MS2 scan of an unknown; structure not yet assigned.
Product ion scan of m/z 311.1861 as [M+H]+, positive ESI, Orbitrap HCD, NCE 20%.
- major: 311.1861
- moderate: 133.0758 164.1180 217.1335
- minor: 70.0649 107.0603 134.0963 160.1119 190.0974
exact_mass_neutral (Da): 310.1794. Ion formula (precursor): C18H23N4O+. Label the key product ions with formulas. 217.1335 C13H17N2O+; 164.1180 C9H14N3+; 133.0758 C8H9N2+. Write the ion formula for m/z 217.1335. C13H17N2O+. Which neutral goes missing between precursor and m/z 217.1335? C5H6N2. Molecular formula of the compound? C18H22N4O. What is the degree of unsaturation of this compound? 10. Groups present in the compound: urea, benzene ring, pyridine. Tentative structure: Cc1cc(NC(=O)N(C)C2CN(c3ccccn3)C2)ccc1C. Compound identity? 1-(3,4-dimethylphenyl)-3-methyl-3-[1-(pyridin-2-yl)azetidin-3-yl]urea.
